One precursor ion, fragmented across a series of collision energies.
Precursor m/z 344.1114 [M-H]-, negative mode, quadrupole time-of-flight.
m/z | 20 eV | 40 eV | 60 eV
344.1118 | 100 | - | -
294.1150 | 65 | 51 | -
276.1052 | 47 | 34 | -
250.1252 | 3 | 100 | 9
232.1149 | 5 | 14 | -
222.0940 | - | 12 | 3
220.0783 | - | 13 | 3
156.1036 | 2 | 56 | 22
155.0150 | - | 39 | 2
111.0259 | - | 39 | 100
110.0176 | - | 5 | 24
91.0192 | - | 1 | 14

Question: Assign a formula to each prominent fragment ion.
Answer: 294.1150 C15H17FNO4-; 250.1252 C14H17FNO2-; 232.1149 C14H15FNO-; 222.0940 C12H13FNO2-; 220.0783 C12H11FNO2-; 156.1036 C8H14NO2-; 110.0176 C6H3FO-; 91.0192 C6H3O-
Question: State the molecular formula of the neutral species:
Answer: C16H18F3NO4
Question: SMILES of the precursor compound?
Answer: O=C(O)CCC1CCCN(C(=O)c2ccc(F)cc2OC(F)F)C1
